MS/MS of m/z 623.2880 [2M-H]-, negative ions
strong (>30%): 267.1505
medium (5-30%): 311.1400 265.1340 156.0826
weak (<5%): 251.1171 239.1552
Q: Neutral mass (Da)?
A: 312.1474
Q: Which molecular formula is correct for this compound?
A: C18H20N2O3
Q: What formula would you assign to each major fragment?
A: 311.1400 C18H19N2O3-; 267.1505 C17H19N2O-; 156.0826 C11H10N-
Q: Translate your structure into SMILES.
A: Cc1ccc2nc(C)c(C(=O)N3CCCCC3C(=O)O)cc2c1
Q: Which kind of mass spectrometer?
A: Bruker timsTOF Pro 2
Q: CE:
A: 60 eV
Q: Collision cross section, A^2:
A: 238.3
